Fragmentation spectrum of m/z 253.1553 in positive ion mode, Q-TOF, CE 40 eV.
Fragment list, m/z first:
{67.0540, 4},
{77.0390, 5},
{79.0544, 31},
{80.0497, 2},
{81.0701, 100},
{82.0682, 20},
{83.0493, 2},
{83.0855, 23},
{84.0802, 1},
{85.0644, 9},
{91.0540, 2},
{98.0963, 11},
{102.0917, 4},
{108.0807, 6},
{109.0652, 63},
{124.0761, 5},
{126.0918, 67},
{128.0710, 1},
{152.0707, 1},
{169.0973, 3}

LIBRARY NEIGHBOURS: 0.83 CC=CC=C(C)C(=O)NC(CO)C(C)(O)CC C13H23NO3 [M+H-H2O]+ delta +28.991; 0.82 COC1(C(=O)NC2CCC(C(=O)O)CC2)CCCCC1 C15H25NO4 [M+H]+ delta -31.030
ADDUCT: [M+H-NH3]+
NEUTRAL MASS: 269.1739
CANDIDATE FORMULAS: C10H24FN3O4 (-1.9 ppm), C13H23N3O3 (+2.3 ppm), C7H24N7O2P (+6.2 ppm), C13H26ClF2N (+8.9 ppm); 8 CHNOPSFCl formulas within 10 ppm
FORMULA: C13H23N3O3
RDBE: 4
SMILES: NC(=O)C1CCCCC1NC(=O)NCC1CCCO1
